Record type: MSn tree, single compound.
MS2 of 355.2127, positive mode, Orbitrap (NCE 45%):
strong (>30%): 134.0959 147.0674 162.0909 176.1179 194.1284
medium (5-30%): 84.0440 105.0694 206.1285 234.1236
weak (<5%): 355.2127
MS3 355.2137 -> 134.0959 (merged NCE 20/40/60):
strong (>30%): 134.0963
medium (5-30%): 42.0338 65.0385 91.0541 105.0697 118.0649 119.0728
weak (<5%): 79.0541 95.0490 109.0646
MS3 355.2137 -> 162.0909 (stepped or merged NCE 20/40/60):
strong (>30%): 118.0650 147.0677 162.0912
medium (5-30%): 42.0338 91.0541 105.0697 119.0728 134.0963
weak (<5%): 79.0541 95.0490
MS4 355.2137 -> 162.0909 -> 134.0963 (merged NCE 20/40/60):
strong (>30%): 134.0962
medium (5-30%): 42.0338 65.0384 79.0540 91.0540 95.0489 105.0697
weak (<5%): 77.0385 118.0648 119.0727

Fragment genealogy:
C20H27N4O2+ -(C11H15N3O2)-> C9H12N+
C20H27N4O2+ -(C10H15N3O)-> C10H12NO+ -(CO)-> C9H12N+
1. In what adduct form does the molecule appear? [M+H]+
2. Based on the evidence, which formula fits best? C20H26N4O2
3. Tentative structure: Cc1cccc(N(C)C(=O)Cn2c(N3CCCCC3)nc(C)cc2=O)c1
4. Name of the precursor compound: N-METHYL-2-[4-METHYL-6-OXO-2-(PIPERIDIN-1-YL)-1,6-DIHYDROPYRIMIDIN-1-YL]-N-(3-METHYLPHENYL)ACETAMIDE
